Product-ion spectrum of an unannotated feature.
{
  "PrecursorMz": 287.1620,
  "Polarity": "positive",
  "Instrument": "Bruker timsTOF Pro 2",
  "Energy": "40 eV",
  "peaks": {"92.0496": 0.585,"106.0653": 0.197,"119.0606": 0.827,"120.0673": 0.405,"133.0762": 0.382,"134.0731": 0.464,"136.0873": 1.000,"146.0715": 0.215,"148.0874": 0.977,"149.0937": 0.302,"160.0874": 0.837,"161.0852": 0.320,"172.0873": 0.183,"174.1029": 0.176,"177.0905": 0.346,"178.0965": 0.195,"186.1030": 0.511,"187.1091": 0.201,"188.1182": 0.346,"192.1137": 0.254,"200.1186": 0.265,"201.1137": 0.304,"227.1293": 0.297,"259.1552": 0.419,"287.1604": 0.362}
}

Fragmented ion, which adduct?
[M+H]+
What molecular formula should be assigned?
C14H18N6O
Which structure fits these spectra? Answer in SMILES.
COC1CN(c2ccnc(C3CC3)n2)CC1c1c[nH]nn1
